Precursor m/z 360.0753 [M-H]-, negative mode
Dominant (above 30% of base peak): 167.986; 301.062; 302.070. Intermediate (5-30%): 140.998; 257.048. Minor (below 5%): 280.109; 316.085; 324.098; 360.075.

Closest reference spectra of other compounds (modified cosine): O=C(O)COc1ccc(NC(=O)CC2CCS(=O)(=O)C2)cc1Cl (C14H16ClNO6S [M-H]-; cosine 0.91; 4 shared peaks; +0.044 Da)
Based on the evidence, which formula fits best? C17H16ClN3O4
Fragmentation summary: 302.070 C15H13ClN3O2-, 257.048 C14H10ClN2O-, 167.986 C7H3ClNO2-
Please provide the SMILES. O=C(O)COc1ccc(NC(=O)C2CCc3ncncc3C2)cc1Cl
Which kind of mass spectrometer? Bruker timsTOF Pro 2
Collision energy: stepped 20/40/60 eV
CCS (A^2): 198.1
